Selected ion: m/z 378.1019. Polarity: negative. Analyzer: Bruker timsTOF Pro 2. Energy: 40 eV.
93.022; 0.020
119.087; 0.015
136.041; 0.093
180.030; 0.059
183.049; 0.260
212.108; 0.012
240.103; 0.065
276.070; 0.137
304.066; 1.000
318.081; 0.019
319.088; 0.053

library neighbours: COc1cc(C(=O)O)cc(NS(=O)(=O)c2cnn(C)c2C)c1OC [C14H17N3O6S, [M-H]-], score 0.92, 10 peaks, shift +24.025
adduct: [M-H]-
formula: C18H21NO6S
smiles: COc1cc(C(=O)O)cc(NS(=O)(=O)c2ccc(C(C)C)cc2)c1OC
name: 3,4-dimethoxy-5-[4-(propan-2-yl)benzenesulfonamido]benzoic acid
